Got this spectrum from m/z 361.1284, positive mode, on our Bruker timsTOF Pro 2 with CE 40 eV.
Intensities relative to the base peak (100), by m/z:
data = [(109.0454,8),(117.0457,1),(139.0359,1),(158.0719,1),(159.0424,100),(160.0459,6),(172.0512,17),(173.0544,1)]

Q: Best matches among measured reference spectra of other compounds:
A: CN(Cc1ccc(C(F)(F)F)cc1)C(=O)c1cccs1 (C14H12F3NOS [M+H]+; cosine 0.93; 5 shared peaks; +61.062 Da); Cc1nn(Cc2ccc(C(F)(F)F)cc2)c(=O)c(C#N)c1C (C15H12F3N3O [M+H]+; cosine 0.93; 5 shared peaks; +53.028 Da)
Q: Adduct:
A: [M+H]+
Q: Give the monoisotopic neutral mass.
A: 360.1198
Q: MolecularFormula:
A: C18H15F3N4O
Q: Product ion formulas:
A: 172.0512 C9H6N3O+, 159.0424 C8H6F3+
Q: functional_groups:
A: amide, benzene ring, trifluoromethyl
Q: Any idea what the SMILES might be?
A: CN(Cc1ccc(C(F)(F)F)cc1)C(=O)c1cnn(-c2ccccc2)n1
Q: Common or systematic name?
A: N-methyl-2-phenyl-N-{[4-(trifluoromethyl)phenyl]methyl}-2H-1,2,3-triazole-4-carboxamide
